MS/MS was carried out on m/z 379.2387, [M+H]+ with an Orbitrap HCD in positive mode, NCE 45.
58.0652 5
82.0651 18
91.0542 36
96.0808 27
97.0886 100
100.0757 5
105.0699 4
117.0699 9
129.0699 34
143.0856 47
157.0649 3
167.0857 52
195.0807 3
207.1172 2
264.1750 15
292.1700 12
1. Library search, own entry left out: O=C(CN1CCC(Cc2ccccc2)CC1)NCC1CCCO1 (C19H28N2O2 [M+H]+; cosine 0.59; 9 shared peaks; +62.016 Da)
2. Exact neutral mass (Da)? 378.2307
3. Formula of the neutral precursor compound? C24H30N2O2
4. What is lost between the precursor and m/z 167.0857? C11H20N2O2
5. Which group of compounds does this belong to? Benzenoids > Benzene and substituted derivatives > Diphenylmethanes
6. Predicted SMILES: CCN1CC(CCN2CCOCC2)C(c2ccccc2)(c2ccccc2)C1=O
7. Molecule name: doxapram
